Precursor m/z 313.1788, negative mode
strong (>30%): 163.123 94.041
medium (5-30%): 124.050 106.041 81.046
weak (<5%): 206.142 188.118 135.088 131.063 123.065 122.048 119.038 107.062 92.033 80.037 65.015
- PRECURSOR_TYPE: [M-H]-
- Give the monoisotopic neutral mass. 314.1855
- Best-fit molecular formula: C16H22N6O
- Product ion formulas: 106.041 C5H4N3-, 94.041 C4H4N3-, 81.046 C4H5N2-
- Seeing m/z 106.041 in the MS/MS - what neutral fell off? C11H17N3O
- Canonical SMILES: Cc1c(C(=O)NCc2cncnc2N)cnn1C1CCCCC1
- Instrument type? Bruker timsTOF Pro 2
- Collision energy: 60 eV
- Collision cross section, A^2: 185.6
